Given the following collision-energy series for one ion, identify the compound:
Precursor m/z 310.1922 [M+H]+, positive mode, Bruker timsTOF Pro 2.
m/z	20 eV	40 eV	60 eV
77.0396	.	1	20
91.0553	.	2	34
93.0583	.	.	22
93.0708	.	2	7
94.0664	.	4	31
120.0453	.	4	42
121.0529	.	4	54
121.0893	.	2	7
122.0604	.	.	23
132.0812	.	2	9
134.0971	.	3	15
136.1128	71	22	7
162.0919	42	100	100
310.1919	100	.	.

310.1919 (C19H24N3O+) dominates at low energy and 162.0919 (C10H12NO+) at high energy.
Question: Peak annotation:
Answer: 162.0919 C10H12NO+, 136.1128 C9H14N+, 134.0971 C9H12N+, 122.0604 C7H8NO+, 121.0529 C7H7NO+, 120.0453 C7H6NO+, 94.0664 C6H8N+, 93.0583 C6H7N+
Question: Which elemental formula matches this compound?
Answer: C19H23N3O
Question: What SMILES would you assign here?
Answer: Cc1cc(C(=O)Nc2ccc3c(c2)CNCC3)c(C)n1C1CC1
Question: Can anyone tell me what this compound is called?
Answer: 1-cyclopropyl-2,5-dimethyl-N-(1,2,3,4-tetrahydroisoquinolin-7-yl)-1H-pyrrole-3-carboxamide
